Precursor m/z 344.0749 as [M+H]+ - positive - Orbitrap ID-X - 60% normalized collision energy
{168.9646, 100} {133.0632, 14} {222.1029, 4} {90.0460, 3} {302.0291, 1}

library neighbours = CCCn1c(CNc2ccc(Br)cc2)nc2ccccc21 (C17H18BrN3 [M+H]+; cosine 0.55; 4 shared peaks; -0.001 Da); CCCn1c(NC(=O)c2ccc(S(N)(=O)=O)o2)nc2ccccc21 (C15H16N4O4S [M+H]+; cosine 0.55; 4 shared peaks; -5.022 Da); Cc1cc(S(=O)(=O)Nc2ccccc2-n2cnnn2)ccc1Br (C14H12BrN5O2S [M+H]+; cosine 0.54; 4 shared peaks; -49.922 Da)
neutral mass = 343.0684
formula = C17H18BrN3
rdbe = 10
smiles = CC(C)n1c(NCc2ccc(Br)cc2)nc2ccccc21
name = N-[(4-BROMOPHENYL)METHYL]-1-(PROPAN-2-YL)-1H-1,3-BENZODIAZOL-2-AMINE
